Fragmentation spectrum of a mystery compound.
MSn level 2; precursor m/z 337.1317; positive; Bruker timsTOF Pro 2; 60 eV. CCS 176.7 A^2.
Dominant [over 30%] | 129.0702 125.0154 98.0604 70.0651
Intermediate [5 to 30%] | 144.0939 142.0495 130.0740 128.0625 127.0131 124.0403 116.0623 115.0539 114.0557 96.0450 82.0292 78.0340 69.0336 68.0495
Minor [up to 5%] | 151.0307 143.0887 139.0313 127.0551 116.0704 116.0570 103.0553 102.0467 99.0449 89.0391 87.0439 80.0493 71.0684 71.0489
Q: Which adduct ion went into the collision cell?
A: [M+H]+
Q: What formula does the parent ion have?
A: C17H22ClN2O3+
Q: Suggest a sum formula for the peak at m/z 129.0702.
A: C10H9+
Q: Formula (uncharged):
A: C17H21ClN2O3
Q: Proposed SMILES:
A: O=C(O)C1CCN(C(=O)NCC(c2ccc(Cl)cc2)C2CC2)C1
